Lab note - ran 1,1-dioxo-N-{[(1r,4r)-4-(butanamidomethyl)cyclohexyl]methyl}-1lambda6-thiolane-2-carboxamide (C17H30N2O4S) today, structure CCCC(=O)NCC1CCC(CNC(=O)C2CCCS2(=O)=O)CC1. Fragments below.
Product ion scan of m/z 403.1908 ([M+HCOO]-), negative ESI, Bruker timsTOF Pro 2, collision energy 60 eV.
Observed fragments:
big peaks	90.9860 [C2H3O2S-]
mid-size peaks	86.0609 [C4H8NO-],119.0162 [C4H7O2S-],265.1911 [C15H25N2O2-]
small peaks	63.9611 [O2S-],178.1209
Ion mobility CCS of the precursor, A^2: 200.7
